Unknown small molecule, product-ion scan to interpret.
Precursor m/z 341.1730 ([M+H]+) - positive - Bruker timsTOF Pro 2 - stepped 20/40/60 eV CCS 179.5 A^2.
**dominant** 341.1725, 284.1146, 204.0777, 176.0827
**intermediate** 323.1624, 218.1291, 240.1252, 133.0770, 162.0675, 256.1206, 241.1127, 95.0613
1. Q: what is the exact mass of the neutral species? 340.1648
2. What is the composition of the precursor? C17H21N6O2+
3. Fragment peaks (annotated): 284.1146 C14H14N5O2+, 204.0777 C10H10N3O2+, 176.0827 C9H10N3O+
4. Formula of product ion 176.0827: C9H10N3O+
5. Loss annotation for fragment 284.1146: C3H7N
6. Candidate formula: C17H20N6O2
7. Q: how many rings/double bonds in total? 11
8. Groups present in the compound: amide; lactam; imidazole; pyrimidine
9. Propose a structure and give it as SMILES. Cn1ccnc1C1C(NC(=O)c2ccncn2)CCC(=O)N1C1CC1
